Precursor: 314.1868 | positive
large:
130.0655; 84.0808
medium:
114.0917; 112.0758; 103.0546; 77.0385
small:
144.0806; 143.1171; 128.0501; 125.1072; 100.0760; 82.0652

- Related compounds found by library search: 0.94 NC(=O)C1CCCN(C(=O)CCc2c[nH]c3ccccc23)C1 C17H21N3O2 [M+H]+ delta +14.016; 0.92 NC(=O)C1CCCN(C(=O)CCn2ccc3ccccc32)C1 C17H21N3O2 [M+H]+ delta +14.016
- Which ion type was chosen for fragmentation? [M+H]+
- What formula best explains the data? C18H23N3O2
- Assign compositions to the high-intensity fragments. 130.0655 C9H8N+; 114.0917 C6H12NO+; 112.0758 C6H10NO+; 84.0808 C5H10N+; 77.0385 C6H5+
- Determine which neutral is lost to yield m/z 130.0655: C9H16N2O2
- What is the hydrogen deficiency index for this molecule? 9
- What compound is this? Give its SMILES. CNC(=O)C1CCCN(C(=O)CCc2c[nH]c3ccccc23)C1
- Which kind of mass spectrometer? Bruker timsTOF Pro 2
- Collision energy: 60 eV
- Collision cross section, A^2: 166.8
